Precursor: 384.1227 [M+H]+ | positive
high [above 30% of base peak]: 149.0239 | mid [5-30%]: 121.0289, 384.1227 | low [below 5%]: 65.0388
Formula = C16H21N3O6S
Fragments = 149.0239 C8H5O3+, 121.0289 C7H5O2+
Smiles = O=C(c1ccc2c(c1)OCO2)N1CCN(S(=O)(=O)N2CCOCC2)CC1
Instrument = Bruker timsTOF Pro 2
Collision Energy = 20/40/60 eV combined
Ccs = 186.9
